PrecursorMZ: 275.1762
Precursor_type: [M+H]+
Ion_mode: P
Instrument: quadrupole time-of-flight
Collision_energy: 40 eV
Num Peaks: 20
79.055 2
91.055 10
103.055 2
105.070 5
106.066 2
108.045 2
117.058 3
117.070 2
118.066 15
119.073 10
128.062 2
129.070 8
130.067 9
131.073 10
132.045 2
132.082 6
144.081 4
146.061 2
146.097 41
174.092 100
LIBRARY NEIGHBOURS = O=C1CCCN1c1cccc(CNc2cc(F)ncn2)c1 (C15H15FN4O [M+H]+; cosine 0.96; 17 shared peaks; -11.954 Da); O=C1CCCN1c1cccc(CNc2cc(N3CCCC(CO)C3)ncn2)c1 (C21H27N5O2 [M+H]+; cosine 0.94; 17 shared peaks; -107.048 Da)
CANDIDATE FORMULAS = C16H22N2O2 (+2.9 ppm), C14H27O3P (-3.1 ppm), C15H27ClO2 (-3.8 ppm), C11H23ClN6 (+6.0 ppm), C13H26N2O2S (-9.4 ppm); 9 CHNOPSFCl formulas within 10 ppm
FORMULA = C16H22N2O2
FRAGMENTS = 174.092 C11H12NO+; 146.097 C10H12N+; 118.066 C8H8N+
SMILES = O=C1CCCN1c1cccc(CNCC2(O)CCC2)c1
